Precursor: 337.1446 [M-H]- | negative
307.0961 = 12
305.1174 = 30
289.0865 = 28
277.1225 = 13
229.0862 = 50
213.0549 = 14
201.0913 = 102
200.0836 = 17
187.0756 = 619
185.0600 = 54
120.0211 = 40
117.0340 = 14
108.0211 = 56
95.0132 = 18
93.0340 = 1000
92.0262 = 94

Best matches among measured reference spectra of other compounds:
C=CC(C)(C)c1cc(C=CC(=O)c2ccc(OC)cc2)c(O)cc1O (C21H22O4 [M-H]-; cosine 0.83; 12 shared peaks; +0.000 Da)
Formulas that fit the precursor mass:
C21H22O4 (+0.2 ppm), C9H22F4N6OS (+2.0 ppm), C14H28ClN2O3P (-2.2 ppm), C18H23FO5 (-3.2 ppm), C14H24F6S (+4.7 ppm); 26 CHNOPSFCl formulas within 5 ppm
What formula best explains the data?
C21H22O4
Which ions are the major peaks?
201.0913 C13H13O2-; 187.0756 C12H11O2-; 185.0600 C12H9O2-; 93.0340 C6H5O-; 92.0262 C6H4O-
Which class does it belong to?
Phenylpropanoids and polyketides / Linear 1,3-diarylpropanoids
What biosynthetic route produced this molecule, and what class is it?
Shikimates and Phenylpropanoids; Flavonoids
Substructures:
ketone; phenol; methoxy; benzene ring
Can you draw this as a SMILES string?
C=C(C)C(C)c1cc(C=CC(=O)c2ccc(O)cc2)c(OC)cc1O
Give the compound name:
Licochalcone E
Organisms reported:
Glycyrrhiza inflata, Glycyrrhiza glabra
Instrument:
Orbitrap ID-X
Which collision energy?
60% (normalized)
